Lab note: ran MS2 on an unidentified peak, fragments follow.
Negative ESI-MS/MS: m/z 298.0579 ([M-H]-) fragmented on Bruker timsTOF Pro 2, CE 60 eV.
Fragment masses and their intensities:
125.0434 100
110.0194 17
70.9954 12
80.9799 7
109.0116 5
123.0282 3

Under [M-H]-, neutral M equals 298.0579 + 1.0073 = 299.0652 Da.
Elemental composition C13H17NO3S2 (+0.6 ppm, RDBE 6), picked from 43 formulas within 10 ppm.
Given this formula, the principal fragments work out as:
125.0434 C7H9S-, loss of C6H7NO3S
110.0194 C6H6S-, loss of C7H10NO3S
109.0116 C6H5S-, loss of C7H11NO3S
80.9799 C4HS-, loss of C9H15NO3S
70.9954 C3H3S-, loss of C10H13NO3S
Which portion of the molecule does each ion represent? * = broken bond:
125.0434 *c1cc(C)c(CC)s1
70.9954 *CCSC*
Confirmed: Cc1cc(C(=O)NC2(C(=O)O)CCSC2)sc1CC (C13H17NO3S2).
